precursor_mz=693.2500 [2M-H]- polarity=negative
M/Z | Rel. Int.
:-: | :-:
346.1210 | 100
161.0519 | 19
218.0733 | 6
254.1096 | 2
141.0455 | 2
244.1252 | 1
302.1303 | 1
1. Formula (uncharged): C17H18FN3O4
2. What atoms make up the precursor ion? C34H35F2N6O8-
3. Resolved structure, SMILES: O=C(O)CN(C(=O)c1ccn(-c2ccccc2F)n1)C1CCOCC1
4. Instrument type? Bruker timsTOF Pro 2
5. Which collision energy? 40 eV
6. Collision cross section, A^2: 250.4
